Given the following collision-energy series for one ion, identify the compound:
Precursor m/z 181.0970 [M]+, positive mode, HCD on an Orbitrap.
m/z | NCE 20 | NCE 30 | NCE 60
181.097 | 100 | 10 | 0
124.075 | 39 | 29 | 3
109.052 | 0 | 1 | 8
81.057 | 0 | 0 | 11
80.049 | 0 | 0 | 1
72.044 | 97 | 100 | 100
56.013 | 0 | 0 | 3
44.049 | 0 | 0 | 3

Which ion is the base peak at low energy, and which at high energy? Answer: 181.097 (C9H13N2O2+) and 72.044 (C3H6NO+), respectively.
1. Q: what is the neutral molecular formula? C9H13N2O2+
2. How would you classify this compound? Organoheterocyclic compounds > Pyridines and derivatives > Methylpyridines
3. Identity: pyridostigmine
4. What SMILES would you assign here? CN(C)C(=O)Oc1ccc[n+](C)c1
